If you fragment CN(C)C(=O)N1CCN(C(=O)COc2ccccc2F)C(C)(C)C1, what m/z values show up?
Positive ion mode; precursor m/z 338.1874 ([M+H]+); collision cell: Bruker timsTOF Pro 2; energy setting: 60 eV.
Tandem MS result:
peaks = [(72.0447, 100, "C3H6NO+"), (74.0151, 4), (75.0231, 9, "C6H3+"), (77.0387, 27, "C6H5+"), (79.0542, 4, "C6H7+"), (82.0651, 7, "C5H8N+"), (84.0810, 3, "C5H10N+"), (85.0523, 55, "C4H7NO+"), (87.0551, 4, "C3H7N2O+"), (94.0647, 6, "C6H8N+"), (95.0294, 40, "C6H4F+"), (96.0812, 8, "C6H10N+"), (97.0452, 33, "C6H6F+"), (98.0966, 5, "C6H12N+"), (109.0441, 6, "C7H6F+"), (123.0921, 24, "C7H11N2+"), (125.0398, 19, "C7H6FO+"), (137.1079, 31, "C8H13N2+"), (141.1020, 5, "C7H13N2O+"), (148.0753, 8, "C9H10NO+")]
Ion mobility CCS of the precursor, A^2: 175.9
